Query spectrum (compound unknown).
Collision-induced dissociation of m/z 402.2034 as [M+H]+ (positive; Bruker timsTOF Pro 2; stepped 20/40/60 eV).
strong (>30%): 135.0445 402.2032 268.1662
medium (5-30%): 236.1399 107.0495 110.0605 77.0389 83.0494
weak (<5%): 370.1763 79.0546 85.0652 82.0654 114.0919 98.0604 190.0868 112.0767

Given [M+H]+, one obtains M = 402.2034 - 1.0073 = 401.1961 Da.
85 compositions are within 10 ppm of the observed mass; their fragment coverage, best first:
C18H28FN3O6 -0.2 ppm, 100%
C22H23N7O -0.7 ppm, 100%
C21H27N3O5 +2.6 ppm, 100%
Although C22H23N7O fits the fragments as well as C21H27N3O5 does, the formula is C21H27N3O5 (+2.6 ppm, RDBE 10).
Which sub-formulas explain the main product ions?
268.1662 C13H22N3O3+, loss of C8H6O2
236.1399 C12H18N3O2+, loss of C9H10O3
135.0445 C8H7O2+, loss of C13H21N3O3
110.0605 C6H8NO+, loss of C15H20N2O4
107.0495 C7H7O+, loss of C14H21N3O4
Parts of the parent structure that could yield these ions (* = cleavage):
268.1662 *N1CCC(OC)(c2nc(C3CCOCC3)no2)CC1
236.1399 *N1CCC(*)(c2nc(C3CCOCC3)no2)CC1
135.0445 *C(=O)c1cc(C)ccc1O
110.0605 *N1CCC(*)(OC)CC1
Conclusion: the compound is COC1(c2nc(C3CCOCC3)no2)CCN(C(=O)c2cc(C)ccc2O)CC1, formula C21H27N3O5.
